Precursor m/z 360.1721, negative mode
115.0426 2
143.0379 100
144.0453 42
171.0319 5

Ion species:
[M-H]-
Which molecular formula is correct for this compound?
C22H23N3O2
Structure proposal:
O=C(NC(CN1CCCC1)c1ccccc1)c1c[nH]c(=O)c2ccccc12
Instrument:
Bruker timsTOF Pro 2
Energy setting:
60 eV
Collision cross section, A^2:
198.8
